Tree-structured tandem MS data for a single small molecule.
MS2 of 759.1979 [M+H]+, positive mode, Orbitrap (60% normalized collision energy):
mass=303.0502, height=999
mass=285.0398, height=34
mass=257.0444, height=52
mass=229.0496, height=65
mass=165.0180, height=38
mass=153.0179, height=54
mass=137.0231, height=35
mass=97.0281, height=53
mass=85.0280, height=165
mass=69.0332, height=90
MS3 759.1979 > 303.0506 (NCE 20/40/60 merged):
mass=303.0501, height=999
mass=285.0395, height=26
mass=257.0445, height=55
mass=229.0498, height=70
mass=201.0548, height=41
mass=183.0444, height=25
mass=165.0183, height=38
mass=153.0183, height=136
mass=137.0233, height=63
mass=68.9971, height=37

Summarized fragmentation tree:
C32H39O21+ -(C17H28O14)-> C15H11O7+
- What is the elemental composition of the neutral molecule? C32H38O21
- Class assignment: Flavonoid glycosides
- What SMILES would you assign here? c1(=O)c(OC2OC(CO)C(O)C(OC3OC(CO)C(O)C(O)C3OC3OCC(O)C(O)C3O)C2O)c(-c2ccc(O)c(O)c2)oc2cc(O)cc(O)c12
